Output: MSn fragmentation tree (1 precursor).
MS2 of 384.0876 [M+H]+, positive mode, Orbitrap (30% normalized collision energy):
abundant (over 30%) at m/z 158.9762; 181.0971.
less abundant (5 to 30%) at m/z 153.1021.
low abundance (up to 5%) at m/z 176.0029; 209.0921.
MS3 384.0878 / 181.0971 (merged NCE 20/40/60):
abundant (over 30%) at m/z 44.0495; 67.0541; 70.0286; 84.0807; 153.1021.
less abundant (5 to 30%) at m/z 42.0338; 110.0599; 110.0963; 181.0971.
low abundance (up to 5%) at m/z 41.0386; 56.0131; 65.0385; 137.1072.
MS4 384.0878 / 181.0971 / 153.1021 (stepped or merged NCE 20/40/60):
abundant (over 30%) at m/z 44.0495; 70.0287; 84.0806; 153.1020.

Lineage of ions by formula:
C17H20Cl2N3O3+, minus C8H7Cl2NO gives C9H13N2O2+, minus CO gives C8H13N2O+
FORMULA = C17H19Cl2N3O3
SMILES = C1(=O)N(C(C)C(=O)NCc2ccc(Cl)cc2Cl)C(=O)NC12CCCC2
